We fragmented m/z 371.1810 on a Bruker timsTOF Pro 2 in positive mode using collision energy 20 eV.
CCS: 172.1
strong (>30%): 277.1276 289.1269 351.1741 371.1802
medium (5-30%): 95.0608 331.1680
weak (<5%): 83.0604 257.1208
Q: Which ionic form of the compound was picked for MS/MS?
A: [M+H]+
Q: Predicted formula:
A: C16H21F3N6O
Q: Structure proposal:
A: O=C(NCc1c[nH]nc1C)N(C)CC1CCc2nc(C(F)(F)F)cn2C1
